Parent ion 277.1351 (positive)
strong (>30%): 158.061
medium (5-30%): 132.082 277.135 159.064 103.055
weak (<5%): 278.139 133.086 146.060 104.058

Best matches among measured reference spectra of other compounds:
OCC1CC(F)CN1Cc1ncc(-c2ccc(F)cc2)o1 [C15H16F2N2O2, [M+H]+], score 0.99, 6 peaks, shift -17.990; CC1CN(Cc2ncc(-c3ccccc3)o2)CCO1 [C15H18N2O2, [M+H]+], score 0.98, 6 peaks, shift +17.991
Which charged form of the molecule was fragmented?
[M+H]+
What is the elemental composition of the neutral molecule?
C15H17FN2O2
The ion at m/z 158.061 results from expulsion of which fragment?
C5H10FNO
Annotation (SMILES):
C1(CO)CC(F)CN1Cc1ncc(-c2ccccc2)o1
Which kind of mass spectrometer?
Bruker timsTOF Pro 2
Which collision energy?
20 eV
CCS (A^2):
165.8
